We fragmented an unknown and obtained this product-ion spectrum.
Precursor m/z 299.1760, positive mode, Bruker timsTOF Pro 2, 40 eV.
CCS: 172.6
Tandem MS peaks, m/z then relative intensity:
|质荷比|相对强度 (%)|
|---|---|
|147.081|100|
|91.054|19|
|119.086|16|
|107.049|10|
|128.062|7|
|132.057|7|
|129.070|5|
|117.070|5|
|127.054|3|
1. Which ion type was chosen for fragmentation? [M+H]+
2. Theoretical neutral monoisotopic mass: 298.1681
3. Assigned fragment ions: 147.081 C10H11O+; 119.086 C9H11+; 91.054 C7H7+
4. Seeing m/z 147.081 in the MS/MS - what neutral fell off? C8H12N2O
5. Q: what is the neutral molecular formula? C18H22N2O2
6. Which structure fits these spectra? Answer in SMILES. N#CC1(C(=O)NCCc2ccc3c(c2)CCO3)CCCCC1
